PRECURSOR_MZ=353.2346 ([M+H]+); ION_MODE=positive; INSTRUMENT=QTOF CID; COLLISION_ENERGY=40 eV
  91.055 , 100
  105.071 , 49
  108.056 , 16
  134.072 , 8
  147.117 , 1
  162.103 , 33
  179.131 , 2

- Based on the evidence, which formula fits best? C21H28N4O
- Unsaturation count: 10
- Structure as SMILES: n1cccnc1N1CCC(NC(=O)C(Cc2ccccc2)C(C)C)CC1
